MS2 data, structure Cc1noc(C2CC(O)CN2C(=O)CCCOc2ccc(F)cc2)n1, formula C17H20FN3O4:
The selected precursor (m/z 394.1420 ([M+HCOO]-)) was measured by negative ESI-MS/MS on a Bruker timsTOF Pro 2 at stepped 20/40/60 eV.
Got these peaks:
111.026 100
166.099 4
193.087 2
280.109 5
348.129 7
348.137 51
394.141 8
CCS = 195.9
